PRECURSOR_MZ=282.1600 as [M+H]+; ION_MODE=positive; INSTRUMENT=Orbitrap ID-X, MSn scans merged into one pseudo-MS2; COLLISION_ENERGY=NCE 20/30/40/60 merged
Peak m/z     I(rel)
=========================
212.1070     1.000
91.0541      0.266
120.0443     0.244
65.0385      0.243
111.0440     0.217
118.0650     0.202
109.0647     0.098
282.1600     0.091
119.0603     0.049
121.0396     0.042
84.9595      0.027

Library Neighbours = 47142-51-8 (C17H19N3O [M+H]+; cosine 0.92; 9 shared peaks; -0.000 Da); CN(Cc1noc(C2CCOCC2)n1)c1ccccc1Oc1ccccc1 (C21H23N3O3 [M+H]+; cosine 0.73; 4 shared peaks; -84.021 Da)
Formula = C17H19N3O
Groups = phenol, aniline nitrogen, benzene ring
Smiles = N1CCN=C1CN(c1ccc(C)cc1)c1cccc(O)c1
Name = phentolamine
